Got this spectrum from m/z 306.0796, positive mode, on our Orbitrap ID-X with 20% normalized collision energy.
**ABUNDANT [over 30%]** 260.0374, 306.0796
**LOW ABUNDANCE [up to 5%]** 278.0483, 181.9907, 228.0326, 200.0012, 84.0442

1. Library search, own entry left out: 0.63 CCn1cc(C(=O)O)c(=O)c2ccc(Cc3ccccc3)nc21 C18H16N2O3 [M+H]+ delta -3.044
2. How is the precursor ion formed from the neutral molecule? [M+H]+
3. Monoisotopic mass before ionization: 305.0722
4. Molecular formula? C15H15NO4S
5. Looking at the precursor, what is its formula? C15H16NO4S+
6. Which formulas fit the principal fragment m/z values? 278.0483 C13H12NO4S+; 260.0374 C13H10NO3S+; 181.9907 C7H4NO3S+
7. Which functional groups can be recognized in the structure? ester; benzene ring; pyridine
8. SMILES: CCOC(=O)c1c(C)[nH]c(=O)c(Sc2ccccc2)c1O
